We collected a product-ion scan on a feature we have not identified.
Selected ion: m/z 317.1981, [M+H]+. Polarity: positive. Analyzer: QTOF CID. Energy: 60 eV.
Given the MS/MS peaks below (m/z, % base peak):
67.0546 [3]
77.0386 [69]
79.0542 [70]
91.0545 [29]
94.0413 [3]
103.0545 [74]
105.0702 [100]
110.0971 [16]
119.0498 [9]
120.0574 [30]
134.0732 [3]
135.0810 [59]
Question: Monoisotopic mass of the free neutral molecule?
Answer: 316.1899
Question: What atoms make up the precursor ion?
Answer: C17H25N4O2+
Question: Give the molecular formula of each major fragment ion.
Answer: 105.0702 C8H9+; 103.0545 C8H7+; 79.0542 C6H7+
Question: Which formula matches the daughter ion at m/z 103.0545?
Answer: C8H7+
Question: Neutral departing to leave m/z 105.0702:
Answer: C9H16N4O2
Question: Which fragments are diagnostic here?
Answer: 91.0545 = benzyl/tropylium; 77.0386 = phenyl
Question: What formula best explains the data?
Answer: C17H24N4O2
Question: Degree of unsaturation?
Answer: 8
Question: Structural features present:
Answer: alcohol, methoxy, tertiary amine, benzene ring, piperidine
Question: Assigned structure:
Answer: COc1ccc(CCN2CCCC(O)(Cn3ccnn3)C2)cc1
